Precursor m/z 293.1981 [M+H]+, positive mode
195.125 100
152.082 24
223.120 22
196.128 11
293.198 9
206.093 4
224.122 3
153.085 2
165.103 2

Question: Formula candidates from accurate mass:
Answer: C8H24N10S (+0.7 ppm), C15H24N4O2 (+3.1 ppm), C10H22F2N8 (-9.3 ppm); 11 CHNOPSFCl formulas within 10 ppm
Question: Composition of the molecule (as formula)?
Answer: C15H24N4O2
Question: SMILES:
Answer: CCC(CC)n1nccc1C(=O)N1CCCNC(=O)C1C
Question: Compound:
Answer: (3S)-3-methyl-4-[1-(pentan-3-yl)-1H-pyrazole-5-carbonyl]-1,4-diazepan-2-one
Question: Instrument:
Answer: Bruker timsTOF Pro 2
Question: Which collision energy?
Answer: 20 eV
Question: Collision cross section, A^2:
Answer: 166.5
